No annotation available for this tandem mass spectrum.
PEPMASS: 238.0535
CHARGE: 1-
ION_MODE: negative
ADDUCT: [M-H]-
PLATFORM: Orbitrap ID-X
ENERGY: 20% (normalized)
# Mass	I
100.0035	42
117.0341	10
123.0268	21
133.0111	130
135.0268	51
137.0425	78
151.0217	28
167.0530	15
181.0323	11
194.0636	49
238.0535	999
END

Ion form [M-H]-; neutral M computed as 238.0535 + 1.0073 = 239.0608.
Got 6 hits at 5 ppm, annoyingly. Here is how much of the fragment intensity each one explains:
C12H6FN5 +0.2 ppm, 3%
C8H11F2NO5 +1.0 ppm, 10%
C9H15F2NS2 -2.6 ppm, 32%
C11H13NO3S -3.5 ppm, 100%
C9H7F2N5O -4.6 ppm, 5%
Alternative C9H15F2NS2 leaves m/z 194.0636 unexplained; C11H13NO3S annotates it as C10H12NOS-.
The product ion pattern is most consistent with C11H13NO3S (mass error -3.5 ppm, RDBE 6).
Going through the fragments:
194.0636 C10H12NOS-, loss of carbon dioxide (CO2)
137.0425 C8H9S-, loss of C3H3NO3
135.0268 C8H7S-, loss of C3H5NO3
133.0111 C8H5S-, loss of C3H7NO3
100.0035 C3H2NO3-, loss of C8H10S
Annotation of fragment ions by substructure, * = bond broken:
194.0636 *CNC(=O)c1cc2c(s1)CCCC2
137.0425 *c1cc2c(s1)CCCC2
135.0268 *c1cc2c(s1)CCCC2
100.0035 *C(=O)NCC(=O)O
The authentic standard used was 2-(4,5,6,7-tetrahydro-1-benzothiophen-2-ylformamido)acetic acid, C11H13NO3S, SMILES O=C(O)CNC(=O)c1cc2c(s1)CCCC2.
